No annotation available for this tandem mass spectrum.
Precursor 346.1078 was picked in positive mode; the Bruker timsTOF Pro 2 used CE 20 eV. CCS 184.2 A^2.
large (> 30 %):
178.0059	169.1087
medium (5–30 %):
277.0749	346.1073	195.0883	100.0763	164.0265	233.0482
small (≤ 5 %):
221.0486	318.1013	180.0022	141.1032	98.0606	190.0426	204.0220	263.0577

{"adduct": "[M+H]+", "formula": "C16H16ClN5O2", "smiles": "O=C(c1cc2cc(Cl)ccc2[nH]1)N1CCOC(Cn2ccnn2)C1"}
